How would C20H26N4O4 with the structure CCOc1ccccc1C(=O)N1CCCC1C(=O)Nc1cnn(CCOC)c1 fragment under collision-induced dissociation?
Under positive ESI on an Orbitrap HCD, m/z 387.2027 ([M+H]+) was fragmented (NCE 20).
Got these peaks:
high (over 30%) at m/z 246.112, 218.117, 149.059.
low (up to 5%) at m/z 121.064.
